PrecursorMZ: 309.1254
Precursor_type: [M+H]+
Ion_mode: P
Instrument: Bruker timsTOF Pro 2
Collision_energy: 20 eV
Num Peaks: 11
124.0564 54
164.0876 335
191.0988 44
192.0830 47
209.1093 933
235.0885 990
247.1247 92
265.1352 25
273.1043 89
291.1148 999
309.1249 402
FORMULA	C15H17FN2O4
SMILES	CC(C(=O)O)C(=O)NC1CCCN(c2ccccc2F)C1=O
